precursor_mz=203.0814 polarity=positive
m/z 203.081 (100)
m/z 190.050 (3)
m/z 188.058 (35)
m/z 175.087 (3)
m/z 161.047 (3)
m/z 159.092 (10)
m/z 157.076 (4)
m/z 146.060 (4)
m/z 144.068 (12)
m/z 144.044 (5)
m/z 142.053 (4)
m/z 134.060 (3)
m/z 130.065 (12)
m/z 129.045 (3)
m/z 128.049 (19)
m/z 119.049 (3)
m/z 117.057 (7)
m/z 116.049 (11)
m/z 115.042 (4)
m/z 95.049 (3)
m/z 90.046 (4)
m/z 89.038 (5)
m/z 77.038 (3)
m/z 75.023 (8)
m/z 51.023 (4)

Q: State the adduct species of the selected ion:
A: [M+H]+
Q: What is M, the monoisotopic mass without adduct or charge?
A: 202.0742
Q: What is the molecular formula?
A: C11H10N2O2
Q: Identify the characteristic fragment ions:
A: 77.038 = phenyl
Q: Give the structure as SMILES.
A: CNc1cc(C(=O)O)c2ccccc2n1
Q: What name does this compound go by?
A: 2-(methylamino)quinoline-4-carboxylic acid
Q: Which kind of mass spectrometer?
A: Orbitrap ID-X, MSn scans merged into one pseudo-MS2
Q: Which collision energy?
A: stepped or merged NCE 20/40/45/60
